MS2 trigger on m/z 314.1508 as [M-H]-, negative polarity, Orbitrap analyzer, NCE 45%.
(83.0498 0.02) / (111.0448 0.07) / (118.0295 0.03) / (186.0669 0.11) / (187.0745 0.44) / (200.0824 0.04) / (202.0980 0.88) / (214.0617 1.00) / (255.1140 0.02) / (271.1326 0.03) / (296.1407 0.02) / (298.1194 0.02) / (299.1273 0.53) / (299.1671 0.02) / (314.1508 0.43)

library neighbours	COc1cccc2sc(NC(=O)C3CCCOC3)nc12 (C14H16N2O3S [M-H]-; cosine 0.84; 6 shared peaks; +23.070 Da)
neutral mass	315.1583
candidate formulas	C17H21N3O3 (-0.7 ppm), C9H25N5O5S (+1.4 ppm), C10H27ClN5O2P (-3.2 ppm), C14H22FN3O4 (-4.3 ppm); 17 CHNOPSFCl formulas within 5 ppm
formula	C17H21N3O3
fragments	299.1273 C16H17N3O3-; 214.0617 C11H8N3O2-; 202.0980 C11H12N3O-
neutral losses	CH3 (a methyl radical) to 299.1273
groups	amide, methoxy, benzene ring, pyrazole
smiles	COc1cccc(-c2cc(NC(=O)C3CCOCC3)n(C)n2)c1
